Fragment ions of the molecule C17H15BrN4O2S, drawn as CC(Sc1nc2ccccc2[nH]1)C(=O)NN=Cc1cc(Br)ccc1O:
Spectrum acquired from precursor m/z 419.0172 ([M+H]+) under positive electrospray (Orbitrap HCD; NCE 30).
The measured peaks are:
dominant (above 30% of base peak):
151.032 [C7H7N2S+], 205.043 [C10H9N2OS+], 240.997 [C9H10BrN2O+]
intermediate (5-30%):
177.048 [C9H9N2S+], 197.955 [C7H5BrNO+], 214.982 [C7H8BrN2O+], 268.992 [C10H10BrN2O2+]
minor (below 5%):
198.963 [C7H6BrNO+]
